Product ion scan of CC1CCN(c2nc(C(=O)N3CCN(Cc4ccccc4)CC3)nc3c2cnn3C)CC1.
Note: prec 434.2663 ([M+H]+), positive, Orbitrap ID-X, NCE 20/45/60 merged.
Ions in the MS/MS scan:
#1 (55.054, 3)
#2 (91.054, 63)
#3 (98.096, 3)
#4 (148.061, 4)
#5 (230.140, 4)
#6 (246.135, 2)
#7 (248.150, 42)
#8 (257.151, 3)
#9 (260.151, 2)
#10 (299.161, 2)
#11 (301.177, 28)
#12 (327.192, 4)
#13 (342.203, 12)
#14 (391.223, 7)
#15 (416.255, 11)
#16 (434.266, 100)
